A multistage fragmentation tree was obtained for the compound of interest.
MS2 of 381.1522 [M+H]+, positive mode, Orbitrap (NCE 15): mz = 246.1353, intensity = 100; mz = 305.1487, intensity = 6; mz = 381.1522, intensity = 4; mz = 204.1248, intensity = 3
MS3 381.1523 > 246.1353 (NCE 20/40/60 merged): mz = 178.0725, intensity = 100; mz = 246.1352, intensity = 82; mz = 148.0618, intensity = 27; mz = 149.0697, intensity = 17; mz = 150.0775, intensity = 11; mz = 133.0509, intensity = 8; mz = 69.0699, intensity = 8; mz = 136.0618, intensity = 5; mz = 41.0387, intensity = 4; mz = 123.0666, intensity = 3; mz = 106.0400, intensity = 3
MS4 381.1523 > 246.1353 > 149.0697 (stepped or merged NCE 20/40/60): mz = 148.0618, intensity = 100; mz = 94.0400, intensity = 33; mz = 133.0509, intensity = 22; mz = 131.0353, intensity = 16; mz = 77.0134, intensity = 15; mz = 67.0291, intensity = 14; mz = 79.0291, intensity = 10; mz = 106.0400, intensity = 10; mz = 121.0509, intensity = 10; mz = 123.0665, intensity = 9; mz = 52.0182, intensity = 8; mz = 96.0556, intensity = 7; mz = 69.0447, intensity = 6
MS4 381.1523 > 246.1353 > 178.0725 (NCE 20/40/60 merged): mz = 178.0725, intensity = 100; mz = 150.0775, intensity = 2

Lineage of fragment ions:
C15H21N6O6+ -(C3H5NO5)-> C12H16N5O+ -(C6H9O)-> C6H7N5+
C15H21N6O6+ -(C3H5NO5)-> C12H16N5O+ -(C5H8)-> C7H8N5O+
{"formula": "C15H20N6O6", "class": "Nucleosides, nucleotides, and analogues > Purine nucleosides", "smiles": "O=[N+]([O-])OCC1OC(n2cnc3c(NC4CCCC4)ncnc32)C(O)C1O", "name": "Trabodenoson"}
